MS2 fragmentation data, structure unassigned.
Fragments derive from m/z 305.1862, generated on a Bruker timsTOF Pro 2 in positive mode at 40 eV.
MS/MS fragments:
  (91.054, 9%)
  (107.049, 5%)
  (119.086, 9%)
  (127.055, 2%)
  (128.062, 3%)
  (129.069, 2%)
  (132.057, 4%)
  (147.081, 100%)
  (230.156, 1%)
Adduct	[M+H]+
Neutral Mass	304.1787
Fragments	147.081 C10H11O+, 132.057 C9H8O+, 128.062 C10H8+, 119.086 C9H11+, 107.049 C7H7O+, 91.054 C7H7+
Diagnostic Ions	107.049 = hydroxybenzyl, 91.054 = benzyl/tropylium
Formula	C17H24N2O3
Groups	carboxylic acid; secondary amine; tertiary amine; benzene ring; pyrrolidine
Smiles	CC1(NCC(=O)O)CCN(CCc2ccc3c(c2)CCO3)C1
